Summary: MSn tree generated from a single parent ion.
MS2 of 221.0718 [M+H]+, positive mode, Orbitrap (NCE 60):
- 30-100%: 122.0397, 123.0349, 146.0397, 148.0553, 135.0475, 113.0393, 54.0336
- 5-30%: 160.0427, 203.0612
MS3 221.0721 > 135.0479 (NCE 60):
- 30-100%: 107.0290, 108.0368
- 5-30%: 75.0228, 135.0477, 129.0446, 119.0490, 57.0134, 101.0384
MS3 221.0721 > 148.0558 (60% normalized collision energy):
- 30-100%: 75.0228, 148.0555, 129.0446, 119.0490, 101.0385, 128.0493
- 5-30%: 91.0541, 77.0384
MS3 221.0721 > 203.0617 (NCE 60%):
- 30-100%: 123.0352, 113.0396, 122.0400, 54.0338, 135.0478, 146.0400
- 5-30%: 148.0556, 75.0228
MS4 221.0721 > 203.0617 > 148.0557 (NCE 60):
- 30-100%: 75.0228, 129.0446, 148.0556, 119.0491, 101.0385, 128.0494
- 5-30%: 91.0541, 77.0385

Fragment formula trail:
C11H10FN2O2+ -(H2O)-> C11H8FN2O+ -(C2HNO)-> C9H7FN+
1. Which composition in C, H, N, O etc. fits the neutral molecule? C11H9FN2O2
2. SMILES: Cc1cn(-c2ccc(F)cc2)nc1C(=O)O
